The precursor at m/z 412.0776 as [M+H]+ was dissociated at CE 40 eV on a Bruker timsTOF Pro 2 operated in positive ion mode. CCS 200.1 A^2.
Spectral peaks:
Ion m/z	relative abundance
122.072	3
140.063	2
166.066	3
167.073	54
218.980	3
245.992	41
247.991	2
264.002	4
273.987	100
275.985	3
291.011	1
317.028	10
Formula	C19H18BrN5O
Smiles	Cc1nc(-c2cccc(Br)c2)ccc1C(=O)NCCNc1ncccn1
